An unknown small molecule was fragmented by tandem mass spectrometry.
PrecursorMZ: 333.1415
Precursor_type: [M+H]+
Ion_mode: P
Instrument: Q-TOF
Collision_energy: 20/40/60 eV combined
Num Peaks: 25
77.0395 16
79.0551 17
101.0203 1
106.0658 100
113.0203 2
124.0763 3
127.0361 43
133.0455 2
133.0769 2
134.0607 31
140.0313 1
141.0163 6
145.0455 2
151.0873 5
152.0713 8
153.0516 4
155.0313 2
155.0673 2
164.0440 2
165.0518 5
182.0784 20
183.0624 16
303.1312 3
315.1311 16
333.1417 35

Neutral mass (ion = [M+H]+): 333.1415 - 1.0073 = 332.1342 Da.
For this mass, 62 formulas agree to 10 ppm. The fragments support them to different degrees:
C13H24N4O2S2 +0.5 ppm, 78%
C15H19F3N2O3 -1.7 ppm, 83%
C18H18F2N2O2 +1.8 ppm, 88%
C13H19ClF2N6 +4.4 ppm, 77%
C11H15F3N8O +6.4 ppm, 79%
With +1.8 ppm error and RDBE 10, C18H18F2N2O2 fits the fragments better than the alternatives.
What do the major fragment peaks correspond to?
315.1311 C18H17F2N2O+, loss of water (H2O)
183.0624 C10H9F2O+, loss of C8H10N2O
182.0784 C10H10F2N+, loss of C8H9NO2
165.0518 C10H7F2+, loss of C8H12N2O2
153.0516 C9H7F2+, loss of C9H12N2O2
141.0163 C7H3F2O+, loss of C11H16N2O
127.0361 C7H5F2+, loss of C11H14N2O2
Interpreted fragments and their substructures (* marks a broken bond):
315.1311 *CCC(NC(=O)c1ncc(C)cc1C)C(*)c1ccc(F)c(F)c1
183.0624 *C1CCOC1c1ccc(F)c(F)c1
141.0163 *OC(*)c1ccc(F)c(F)c1
127.0361 *C(*)c1ccc(F)c(F)c1
Match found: C18H18F2N2O2 / Cc1cnc(C(=O)NC2CCOC2c2ccc(F)c(F)c2)c(C)c1
Some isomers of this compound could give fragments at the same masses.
